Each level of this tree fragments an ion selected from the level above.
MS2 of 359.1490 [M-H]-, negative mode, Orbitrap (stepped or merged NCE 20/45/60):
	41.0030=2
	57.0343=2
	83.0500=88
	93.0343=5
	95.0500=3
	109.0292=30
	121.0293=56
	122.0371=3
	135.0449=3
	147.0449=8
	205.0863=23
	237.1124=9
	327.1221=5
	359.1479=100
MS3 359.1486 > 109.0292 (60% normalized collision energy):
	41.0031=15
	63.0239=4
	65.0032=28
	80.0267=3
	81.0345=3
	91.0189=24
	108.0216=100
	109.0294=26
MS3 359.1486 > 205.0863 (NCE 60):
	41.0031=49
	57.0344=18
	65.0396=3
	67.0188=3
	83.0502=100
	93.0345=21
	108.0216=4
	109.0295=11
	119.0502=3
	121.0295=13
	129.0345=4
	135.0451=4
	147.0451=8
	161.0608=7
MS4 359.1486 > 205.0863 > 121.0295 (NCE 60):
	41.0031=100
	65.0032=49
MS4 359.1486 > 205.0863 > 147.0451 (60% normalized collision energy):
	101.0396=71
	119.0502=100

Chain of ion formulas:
C20H23O6- -(C14H18O4)-> C6H5O2-
C20H23O6- -(C8H10O3)-> C12H13O3- -(C5H8O)-> C7H5O2-
C20H23O6- -(C8H10O3)-> C12H13O3- -(C3H6O)-> C9H7O2-
1. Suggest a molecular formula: C20H24O6
2. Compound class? Linear diarylheptanoids
3. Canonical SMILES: COC(CCC(=O)CCc1ccc(O)c(O)c1)Cc1ccc(O)c(O)c1
